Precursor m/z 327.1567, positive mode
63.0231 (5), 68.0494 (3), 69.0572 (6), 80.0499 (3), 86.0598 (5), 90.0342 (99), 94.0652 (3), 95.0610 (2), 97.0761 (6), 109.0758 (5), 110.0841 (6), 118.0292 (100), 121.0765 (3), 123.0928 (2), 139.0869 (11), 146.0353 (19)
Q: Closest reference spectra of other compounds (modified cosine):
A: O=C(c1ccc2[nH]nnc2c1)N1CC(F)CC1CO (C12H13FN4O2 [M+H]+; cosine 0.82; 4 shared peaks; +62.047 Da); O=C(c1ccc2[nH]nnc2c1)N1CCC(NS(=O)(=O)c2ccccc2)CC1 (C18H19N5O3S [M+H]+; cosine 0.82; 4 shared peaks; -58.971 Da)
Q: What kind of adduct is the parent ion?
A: [M+H]+
Q: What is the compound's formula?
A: C16H18N6O2
Q: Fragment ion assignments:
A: 146.0353 C7H4N3O+, 118.0292 C7H4NO+, 90.0342 C6H4N+
Q: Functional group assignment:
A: amide; benzene ring; morpholine; pyrazole
Q: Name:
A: 5-[3-(3,5-dimethyl-1H-pyrazol-4-yl)morpholine-4-carbonyl]-1H-1,2,3-benzotriazole
Q: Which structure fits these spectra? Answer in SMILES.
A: Cc1n[nH]c(C)c1C1COCCN1C(=O)c1ccc2[nH]nnc2c1
Q: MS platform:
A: Bruker timsTOF Pro 2
Q: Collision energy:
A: 60 eV
Q: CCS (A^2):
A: 184.6
